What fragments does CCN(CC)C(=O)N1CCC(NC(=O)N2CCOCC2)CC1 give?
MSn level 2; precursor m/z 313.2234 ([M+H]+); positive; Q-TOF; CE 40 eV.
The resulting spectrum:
m/e          Intensity
=========================
70.0295      0.084
72.0451      0.437
88.0765      0.524
92.0504      0.032
100.0764     0.752
110.0605     0.097
114.0557     0.513
131.0819     0.050
153.0664     1.000
240.1351     0.114
